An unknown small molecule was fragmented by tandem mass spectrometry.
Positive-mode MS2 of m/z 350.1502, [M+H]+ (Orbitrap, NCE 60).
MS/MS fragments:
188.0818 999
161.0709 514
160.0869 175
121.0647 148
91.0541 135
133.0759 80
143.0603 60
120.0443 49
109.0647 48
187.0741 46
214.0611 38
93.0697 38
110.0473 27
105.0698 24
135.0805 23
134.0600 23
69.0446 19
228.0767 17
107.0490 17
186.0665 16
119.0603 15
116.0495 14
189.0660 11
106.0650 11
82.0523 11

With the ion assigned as [M+H]+, the free molecule has mass 350.1502 - 1.0073 = 349.1429.
Searched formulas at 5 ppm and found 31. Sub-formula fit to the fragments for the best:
C20H19N3O3 +0.8 ppm, 100%
C13H19N9OS -1.2 ppm, 99%
C17H20FN3O4 -2.5 ppm, 100%
C15H20ClN7O +3.3 ppm, 100%
C14H20N7O2P +3.8 ppm, 100%
Rather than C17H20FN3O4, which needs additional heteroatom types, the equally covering C20H19N3O3 is selected (+0.8 ppm, RDBE 13).
Working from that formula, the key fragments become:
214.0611 C11H8N3O2+, loss of C9H12O
188.0818 C10H10N3O+, loss of C10H10O2
187.0741 C10H9N3O+, loss of C10H11O2
160.0869 C9H10N3+, loss of C11H10O3
143.0603 C9H7N2+, loss of C11H13NO3
121.0647 C8H9O+, loss of C12H11N3O2
109.0647 C7H9O+, loss of C13H11N3O2
93.0697 C7H9+, loss of C13H11N3O3
91.0541 C7H7+, loss of C13H13N3O3; benzyl/tropylium
Cleavage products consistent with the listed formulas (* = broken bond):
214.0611 *C(=O)Nc1cnc(-c2cccc(O)c2)nc1
188.0818 *Nc1cnc(-c2cccc(O)c2)nc1
187.0741 *Nc1cnc(-c2cccc(O)c2)nc1
121.0647 *Cc1ccccc1OC
Everything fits COc1ccccc1CCC(=O)Nc1cnc(-c2cccc(O)c2)nc1, a C20H19N3O3 molecule.
